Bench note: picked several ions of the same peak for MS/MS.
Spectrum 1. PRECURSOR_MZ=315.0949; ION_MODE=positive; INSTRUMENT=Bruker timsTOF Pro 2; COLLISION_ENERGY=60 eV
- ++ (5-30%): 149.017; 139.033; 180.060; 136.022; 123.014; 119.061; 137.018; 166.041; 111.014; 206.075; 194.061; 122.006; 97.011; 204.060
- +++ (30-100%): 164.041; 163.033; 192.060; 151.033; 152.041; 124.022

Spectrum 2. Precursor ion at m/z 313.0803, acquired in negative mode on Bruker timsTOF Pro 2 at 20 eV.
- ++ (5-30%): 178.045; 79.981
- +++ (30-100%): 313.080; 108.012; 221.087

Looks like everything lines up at 314.0876 from 315.0949 as [M+H]+, 314.0876 from 313.0803 as [M-H]- neutral.
{"formula": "C12H18N4O2S2", "fragments": "from the [M-H]- precursor, 221.087 C10H13N4S-, 178.045 C8H8N3S-, 108.012 C2H6NO2S-, 79.981 H2NO2S-", "smiles": "CCS(=O)(=O)NCCNc1nc(C)nc2scc(C)c12"}
